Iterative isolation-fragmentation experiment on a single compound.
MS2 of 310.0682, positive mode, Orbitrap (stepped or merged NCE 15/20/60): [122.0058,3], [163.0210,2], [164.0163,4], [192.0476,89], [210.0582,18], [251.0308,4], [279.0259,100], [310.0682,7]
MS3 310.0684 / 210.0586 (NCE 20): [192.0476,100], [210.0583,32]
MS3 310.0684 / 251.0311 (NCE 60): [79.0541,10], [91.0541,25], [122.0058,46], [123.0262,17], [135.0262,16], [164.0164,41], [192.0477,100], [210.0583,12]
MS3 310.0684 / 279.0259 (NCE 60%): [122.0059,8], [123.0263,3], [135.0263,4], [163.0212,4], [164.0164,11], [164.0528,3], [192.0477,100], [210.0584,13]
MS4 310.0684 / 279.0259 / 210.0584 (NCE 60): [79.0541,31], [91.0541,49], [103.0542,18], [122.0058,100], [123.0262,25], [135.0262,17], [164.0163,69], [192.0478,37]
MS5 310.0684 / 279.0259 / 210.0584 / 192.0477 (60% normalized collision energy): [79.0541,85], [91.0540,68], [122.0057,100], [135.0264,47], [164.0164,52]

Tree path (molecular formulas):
C13H16N3O2S2+, minus C2H5NO gives C11H11N2OS2+
C13H16N3O2S2+, minus CH5N gives C12H11N2O2S2+
Adduct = [M+H]+
Formula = C13H15N3O2S2
Smiles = CNC(=O)CSc1nc2sc3c(c2c(=O)[nH]1)CCCC3
